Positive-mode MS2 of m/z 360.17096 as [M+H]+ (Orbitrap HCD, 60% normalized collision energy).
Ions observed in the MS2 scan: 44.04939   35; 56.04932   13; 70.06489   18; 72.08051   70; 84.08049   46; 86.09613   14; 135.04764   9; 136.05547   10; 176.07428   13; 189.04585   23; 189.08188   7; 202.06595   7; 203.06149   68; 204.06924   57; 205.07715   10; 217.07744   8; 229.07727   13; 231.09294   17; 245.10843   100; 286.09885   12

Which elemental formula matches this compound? C19H22FN3O3
What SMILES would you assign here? CCN1CCN(c2cc3c(cc2F)c(=O)c(C(=O)O)cn3C2CC2)CC1
Which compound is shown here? Enrofloxacin
